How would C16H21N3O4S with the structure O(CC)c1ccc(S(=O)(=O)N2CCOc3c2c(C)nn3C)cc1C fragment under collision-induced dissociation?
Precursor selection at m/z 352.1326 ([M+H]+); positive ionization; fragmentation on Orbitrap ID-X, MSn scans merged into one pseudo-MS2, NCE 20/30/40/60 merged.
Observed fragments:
+++ (>30%):
54.0337 55.0416 58.0286 [C2H4NO+] 112.0630 [C5H8N2O+] 152.0818 [C7H10N3O+] 153.0895 [C7H11N3O+] 352.1319 [C16H22N3O4S+]
++ (5-30%):
138.0661 [C6H8N3O+]
